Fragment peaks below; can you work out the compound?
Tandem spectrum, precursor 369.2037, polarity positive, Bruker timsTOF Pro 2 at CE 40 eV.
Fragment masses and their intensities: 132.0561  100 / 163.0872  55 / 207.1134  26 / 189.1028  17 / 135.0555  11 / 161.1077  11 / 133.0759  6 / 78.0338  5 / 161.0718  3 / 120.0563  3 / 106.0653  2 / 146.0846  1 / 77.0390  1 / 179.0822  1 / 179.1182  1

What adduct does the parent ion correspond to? [M+H]+
How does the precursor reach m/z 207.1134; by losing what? C8H10N4
Elemental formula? C19H24N6O2
Sum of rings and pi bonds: 11
Functional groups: amide; pyridine; pyrazole
Write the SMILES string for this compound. CC1OC(C)Cc2c1nn(CC)c2C(=O)N(C)Cc1nnc2ccccn12
